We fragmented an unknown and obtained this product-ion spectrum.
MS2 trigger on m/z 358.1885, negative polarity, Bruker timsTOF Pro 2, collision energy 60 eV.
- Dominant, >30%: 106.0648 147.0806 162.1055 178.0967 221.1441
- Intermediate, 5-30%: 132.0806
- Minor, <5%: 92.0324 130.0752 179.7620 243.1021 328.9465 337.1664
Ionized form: [M-H]-
From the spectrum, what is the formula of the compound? C18H25N5O3
2D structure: CCc1nc(C(=O)N2CC(c3nc(COC)n[nH]3)C(C3CC3)C2)c(C)o1
